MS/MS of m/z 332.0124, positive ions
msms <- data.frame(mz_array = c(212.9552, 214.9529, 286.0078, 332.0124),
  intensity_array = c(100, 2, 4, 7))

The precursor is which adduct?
[M+H]+
Q: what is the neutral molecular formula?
C12H14BrNO5
Deduce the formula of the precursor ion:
C12H15BrNO5+
Best-matching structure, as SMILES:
COc1cc(Br)ccc1C(=O)NCC(OC)C(=O)O
Which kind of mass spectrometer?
Bruker timsTOF Pro 2
Collision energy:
20 eV
CCS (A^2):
164.6
